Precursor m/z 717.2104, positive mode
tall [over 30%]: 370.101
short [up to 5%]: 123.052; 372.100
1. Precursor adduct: [2M+Na]+
2. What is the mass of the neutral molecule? 347.1115
3. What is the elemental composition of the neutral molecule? C14H19F2N3O3S
4. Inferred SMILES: C1CN(c2ccccc2S(=O)(=O)C(F)F)CCN1C(=O)N(C)C
5. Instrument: Bruker timsTOF Pro 2
6. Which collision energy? 20/40/60 eV combined
7. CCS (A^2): 240.5
